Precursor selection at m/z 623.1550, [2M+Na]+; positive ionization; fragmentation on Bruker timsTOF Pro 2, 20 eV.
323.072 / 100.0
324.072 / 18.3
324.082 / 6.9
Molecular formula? C15H10F2N4O
Can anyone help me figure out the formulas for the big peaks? 323.072 C15H10F2N4NaO+
